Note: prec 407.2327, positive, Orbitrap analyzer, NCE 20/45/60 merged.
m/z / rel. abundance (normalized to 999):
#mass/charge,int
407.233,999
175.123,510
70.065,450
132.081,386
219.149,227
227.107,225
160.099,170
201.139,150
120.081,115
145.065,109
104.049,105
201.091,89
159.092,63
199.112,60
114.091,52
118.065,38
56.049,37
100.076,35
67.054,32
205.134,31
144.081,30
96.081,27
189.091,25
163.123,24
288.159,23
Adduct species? [M+H]+. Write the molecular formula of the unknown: C25H30N2O3. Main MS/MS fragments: 175.123 C11H15N2+; 132.081 C9H10N+; 70.065 C4H8N+. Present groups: alcohol, tertiary amine, aniline nitrogen, benzene ring, piperazine, furan. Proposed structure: OC(COc1ccc2oc3c(c2c1)CCCC3)CN1CCN(c2ccccc2)CC1.
